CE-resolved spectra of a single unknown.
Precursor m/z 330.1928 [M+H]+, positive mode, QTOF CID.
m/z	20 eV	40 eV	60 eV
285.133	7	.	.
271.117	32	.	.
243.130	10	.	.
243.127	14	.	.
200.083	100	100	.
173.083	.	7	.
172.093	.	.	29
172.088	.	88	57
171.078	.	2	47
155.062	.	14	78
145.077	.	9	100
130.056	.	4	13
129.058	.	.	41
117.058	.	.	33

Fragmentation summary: 271.117 C14H15N4O2+; 155.062 C10H7N2+; 145.077 C9H9N2+; 129.058 C9H7N+; 117.058 C8H7N+
What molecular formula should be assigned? C17H23N5O2
2D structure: CCN(C)C(=O)C(C)NC(=O)c1cccc(Nc2cnn(C)c2)c1
